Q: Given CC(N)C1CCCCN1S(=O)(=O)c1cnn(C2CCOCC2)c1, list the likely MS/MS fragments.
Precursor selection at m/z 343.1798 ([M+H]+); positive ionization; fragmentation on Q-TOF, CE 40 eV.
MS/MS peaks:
strong (>30%): 215.0492 [C8H11N2O3S+] 130.9914 [C3H3N2O2S+]
medium (5-30%): 121.0766 [C7H9N2+] 112.1122 [C7H14N+] 83.0501 [C5H7O+] 95.0613 [C5H7N2+]
weak (<5%): 326.1538 [C15H24N3O3S+] 110.0967 [C7H12N+] 85.0647 [C5H9O+] 167.0819 95.0857 [C7H11+] 133.0762 [C8H9N2+] 123.0920 [C7H11N2+] 84.0809 [C5H10N+] 179.1183
CCS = 186.5
